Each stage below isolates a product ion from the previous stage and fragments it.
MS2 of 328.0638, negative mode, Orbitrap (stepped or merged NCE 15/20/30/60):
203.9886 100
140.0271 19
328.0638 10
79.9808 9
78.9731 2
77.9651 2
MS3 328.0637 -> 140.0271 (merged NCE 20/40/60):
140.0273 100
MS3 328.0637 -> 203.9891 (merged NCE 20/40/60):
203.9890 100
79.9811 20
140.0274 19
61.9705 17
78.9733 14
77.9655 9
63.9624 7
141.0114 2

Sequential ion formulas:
C12H15ClN5O2S- -(C5H8N4)-> C7H7ClNO2S-
{"adduct": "[M-H]-", "formula": "C12H16ClN5O2S", "smiles": "n1[nH]c(CNS(=O)(=O)c2ccc(Cl)c(C)c2)nc1N(C)C"}
